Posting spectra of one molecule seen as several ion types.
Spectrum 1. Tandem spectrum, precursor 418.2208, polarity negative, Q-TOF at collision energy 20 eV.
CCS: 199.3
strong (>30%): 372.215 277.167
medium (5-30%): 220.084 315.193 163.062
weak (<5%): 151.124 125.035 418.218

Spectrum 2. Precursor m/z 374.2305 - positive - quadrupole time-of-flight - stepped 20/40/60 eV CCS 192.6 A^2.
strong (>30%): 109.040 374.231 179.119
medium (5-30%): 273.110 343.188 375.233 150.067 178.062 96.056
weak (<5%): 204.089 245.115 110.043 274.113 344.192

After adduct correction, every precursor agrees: 373.2226 from 418.2208 as [M+HCOO]-, 373.2232 from 374.2305 as [M+H]+.
Which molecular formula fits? C18H27N7O2. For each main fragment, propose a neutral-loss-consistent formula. from the [M+HCOO]- precursor, 372.215 C18H26N7O2-; 315.193 C16H23N6O-; 277.167 C14H21N4O2-; 220.084 C9H10N5O2-; 163.062 C7H7N4O-. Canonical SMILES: CCC(CC)n1nc(C(=O)N2Cc3nnc(C)n3CC2C(=O)NC)cc1C.
